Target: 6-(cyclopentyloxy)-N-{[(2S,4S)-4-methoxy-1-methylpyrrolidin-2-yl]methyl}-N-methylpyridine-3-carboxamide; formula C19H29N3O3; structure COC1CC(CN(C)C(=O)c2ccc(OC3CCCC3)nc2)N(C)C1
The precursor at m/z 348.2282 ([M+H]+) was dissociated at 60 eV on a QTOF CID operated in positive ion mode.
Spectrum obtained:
[80.0501, 0.03], [81.0576, 0.05], [82.0657, 0.04], [94.0294, 0.31], [94.0660, 0.08], [96.0814, 0.19], [122.0242, 1.00], [128.1075, 0.12]
